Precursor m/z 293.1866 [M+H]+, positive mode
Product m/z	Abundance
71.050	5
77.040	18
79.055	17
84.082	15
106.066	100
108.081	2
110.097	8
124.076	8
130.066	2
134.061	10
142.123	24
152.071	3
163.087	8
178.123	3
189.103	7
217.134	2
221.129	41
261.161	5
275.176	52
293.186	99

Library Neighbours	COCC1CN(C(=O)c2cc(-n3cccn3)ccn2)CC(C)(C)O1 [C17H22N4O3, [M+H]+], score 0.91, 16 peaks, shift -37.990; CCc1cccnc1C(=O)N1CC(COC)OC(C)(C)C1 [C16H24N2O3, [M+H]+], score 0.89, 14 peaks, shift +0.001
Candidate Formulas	C16H24N2O3 (+2.2 ppm), C14H21FN6 (-6.3 ppm), C16H27ClF2 (+8.2 ppm), C13H28N2O3S (-9.4 ppm); 13 CHNOPSFCl formulas within 10 ppm
Formula	C16H24N2O3
Fragments	275.176 C16H23N2O2+; 221.129 C12H17N2O2+; 142.123 C8H16NO+; 134.061 C8H8NO+; 106.066 C7H8N+; 84.082 C5H10N+; 79.055 C6H7+; 77.040 C6H5+
Smiles	CCc1ccnc(C(=O)N2CC(COC)OC(C)(C)C2)c1
Instrument	Bruker timsTOF Pro 2
Collision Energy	stepped 20/40/60 eV
Ccs	170.5
